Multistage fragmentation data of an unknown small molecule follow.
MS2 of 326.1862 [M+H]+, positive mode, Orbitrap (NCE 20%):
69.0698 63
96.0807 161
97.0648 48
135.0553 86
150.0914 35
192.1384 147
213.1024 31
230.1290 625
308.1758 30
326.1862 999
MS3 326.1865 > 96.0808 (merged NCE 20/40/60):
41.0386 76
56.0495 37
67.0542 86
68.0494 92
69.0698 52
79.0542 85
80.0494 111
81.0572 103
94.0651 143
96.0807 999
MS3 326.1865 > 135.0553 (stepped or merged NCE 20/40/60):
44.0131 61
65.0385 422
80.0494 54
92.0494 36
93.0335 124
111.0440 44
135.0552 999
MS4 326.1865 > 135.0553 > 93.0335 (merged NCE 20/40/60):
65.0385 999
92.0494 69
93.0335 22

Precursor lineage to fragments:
C19H24N3O2+ -(C13H14N2O2)-> C6H10N+
C19H24N3O2+ -(C12H17NO)-> C7H7N2O+ -(CH2N2)-> C6H5O+
{"formula": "C19H23N3O2", "smiles": "O=C(C1CCCC1)N1CC2CCC2(Nc2nc3ccccc3o2)C1"}
